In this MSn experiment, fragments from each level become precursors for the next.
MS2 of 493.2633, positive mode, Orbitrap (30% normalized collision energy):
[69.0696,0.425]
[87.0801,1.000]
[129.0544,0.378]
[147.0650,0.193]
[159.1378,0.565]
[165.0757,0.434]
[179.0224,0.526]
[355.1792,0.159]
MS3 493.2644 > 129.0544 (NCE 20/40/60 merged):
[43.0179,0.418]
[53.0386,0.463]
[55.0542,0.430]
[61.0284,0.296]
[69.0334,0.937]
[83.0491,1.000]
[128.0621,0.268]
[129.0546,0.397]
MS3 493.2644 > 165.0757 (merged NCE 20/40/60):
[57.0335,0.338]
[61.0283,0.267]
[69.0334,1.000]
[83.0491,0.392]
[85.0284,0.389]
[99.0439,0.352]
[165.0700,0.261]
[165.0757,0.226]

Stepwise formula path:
C23H41O11+ -(C17H32O8)-> C6H9O3+
C23H41O11+ -(C17H28O6)-> C6H13O5+
adduct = [M+H-H2O]+
formula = C23H42O12
class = Organic acids and derivatives > Peptidomimetics > Depsipeptides
smiles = CCC(C)C(O)C(=O)OC(C(=O)OC(C(=O)OCC(O)C(O)C(O)C(O)CO)C(C)CC)C(C)C
